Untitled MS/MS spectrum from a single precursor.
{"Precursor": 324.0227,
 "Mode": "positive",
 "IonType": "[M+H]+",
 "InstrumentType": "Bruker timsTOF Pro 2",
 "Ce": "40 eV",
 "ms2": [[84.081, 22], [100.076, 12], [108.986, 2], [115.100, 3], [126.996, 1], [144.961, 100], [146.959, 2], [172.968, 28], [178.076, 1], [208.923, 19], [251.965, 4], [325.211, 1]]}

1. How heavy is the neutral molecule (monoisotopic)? 323.0150
2. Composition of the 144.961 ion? C6H3Cl2+
3. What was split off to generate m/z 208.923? C6H13NO
4. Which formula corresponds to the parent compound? C12H15Cl2NO3S
5. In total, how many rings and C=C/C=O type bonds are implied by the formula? 5
6. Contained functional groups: sulfonamide, benzene ring, morpholine, aryl chloride
7. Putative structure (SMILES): CCC1CN(S(=O)(=O)c2cc(Cl)cc(Cl)c2)CCO1
